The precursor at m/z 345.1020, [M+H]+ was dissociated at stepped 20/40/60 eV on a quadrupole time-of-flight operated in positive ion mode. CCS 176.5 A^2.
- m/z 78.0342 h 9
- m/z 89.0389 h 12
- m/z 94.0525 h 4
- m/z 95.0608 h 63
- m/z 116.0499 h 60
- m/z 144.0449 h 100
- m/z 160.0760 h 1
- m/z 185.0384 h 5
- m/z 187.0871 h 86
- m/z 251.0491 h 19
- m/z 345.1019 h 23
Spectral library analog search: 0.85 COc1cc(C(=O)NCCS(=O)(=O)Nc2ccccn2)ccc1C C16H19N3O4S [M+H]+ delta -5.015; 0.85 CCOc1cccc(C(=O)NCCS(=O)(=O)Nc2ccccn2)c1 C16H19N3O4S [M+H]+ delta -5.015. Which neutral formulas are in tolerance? C16H16N4O3S (+1.2 ppm), C13H23ClF2N2S2 (-3.5 ppm), C12H22ClFN2O4S (-7.4 ppm), C16H13FN4O4 (+7.7 ppm), C14H21ClF3O2P (+8.0 ppm); 94 CHNOPSFCl formulas within 10 ppm. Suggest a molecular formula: C16H16N4O3S. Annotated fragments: 187.0871 C11H11N2O+, 144.0449 C9H6NO+, 95.0608 C5H7N2+. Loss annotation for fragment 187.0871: C5H6N2O2S. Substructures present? amide; nitrile; sulfonamide; benzene ring; pyridine. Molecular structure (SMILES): N#CCc1cccc(C(=O)NCCS(=O)(=O)Nc2ccccn2)c1.
